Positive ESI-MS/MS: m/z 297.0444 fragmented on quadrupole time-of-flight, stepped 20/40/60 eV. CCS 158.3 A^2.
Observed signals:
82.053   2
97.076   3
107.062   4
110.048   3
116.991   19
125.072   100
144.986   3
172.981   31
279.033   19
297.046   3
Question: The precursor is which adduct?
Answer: [M+H]+
Question: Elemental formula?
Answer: C13H10ClFN2O3
Question: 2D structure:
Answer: Cn1cccc(NC(=O)c2cc(F)cc(Cl)c2O)c1=O
